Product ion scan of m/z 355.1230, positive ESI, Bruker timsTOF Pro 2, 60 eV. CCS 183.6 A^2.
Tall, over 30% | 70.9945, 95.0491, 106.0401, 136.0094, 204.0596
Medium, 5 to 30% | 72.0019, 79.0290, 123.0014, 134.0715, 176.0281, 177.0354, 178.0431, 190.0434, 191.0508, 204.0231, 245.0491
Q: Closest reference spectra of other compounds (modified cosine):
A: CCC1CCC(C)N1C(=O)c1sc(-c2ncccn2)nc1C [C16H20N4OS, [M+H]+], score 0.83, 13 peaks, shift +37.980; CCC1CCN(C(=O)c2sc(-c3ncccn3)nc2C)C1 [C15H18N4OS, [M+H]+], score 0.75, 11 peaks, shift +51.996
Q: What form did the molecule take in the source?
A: [M+H]+
Q: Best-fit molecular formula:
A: C18H18N4O2S
Q: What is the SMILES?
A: C(c1ccc(C)o1)N(C(=O)c1sc(-c2ncccn2)nc1C)C1CC1
